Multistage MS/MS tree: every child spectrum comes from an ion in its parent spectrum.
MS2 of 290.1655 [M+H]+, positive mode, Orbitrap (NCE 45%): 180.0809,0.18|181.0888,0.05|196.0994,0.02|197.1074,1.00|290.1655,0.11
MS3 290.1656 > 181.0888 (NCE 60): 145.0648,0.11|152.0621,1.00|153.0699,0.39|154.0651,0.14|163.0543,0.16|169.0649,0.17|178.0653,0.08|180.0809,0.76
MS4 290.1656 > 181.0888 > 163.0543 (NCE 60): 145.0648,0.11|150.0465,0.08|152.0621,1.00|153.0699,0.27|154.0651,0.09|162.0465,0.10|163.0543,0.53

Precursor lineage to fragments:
C19H20N3+ -(C6H9N2)-> C13H11N+ -(H4N)-> C13H7+
{"formula": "C19H19N3", "smiles": "Nc1ccc(C(c2ccc(N)cc2)c2ccc(N)cc2)cc1"}
